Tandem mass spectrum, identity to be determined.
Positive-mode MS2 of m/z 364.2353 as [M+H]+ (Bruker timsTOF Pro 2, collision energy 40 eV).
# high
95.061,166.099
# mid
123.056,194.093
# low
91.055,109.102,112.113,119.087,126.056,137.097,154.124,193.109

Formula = C18H29N5O3
Name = 3-cyclohexyl-3-{2-[N-methyl-2-(1H-pyrazol-1-yl)propanamido]acetamido}propanamide
Smiles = CC(C(=O)N(C)CC(=O)NC(CC(N)=O)C1CCCCC1)n1cccn1
